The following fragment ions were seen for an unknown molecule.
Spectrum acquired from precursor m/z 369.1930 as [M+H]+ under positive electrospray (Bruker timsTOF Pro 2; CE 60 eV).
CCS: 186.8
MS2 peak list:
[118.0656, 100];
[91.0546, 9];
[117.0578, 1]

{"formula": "C20H24N4O3", "smiles": "CC(=O)N1c2ccccc2CC1C(=O)N1CCN(Cc2cc(C)no2)CC1", "name": "1-[(2S)-2-{4-[(3-methyl-1,2-oxazol-5-yl)methyl]piperazine-1-carbonyl}-2,3-dihydro-1H-indol-1-yl]ethan-1-one"}
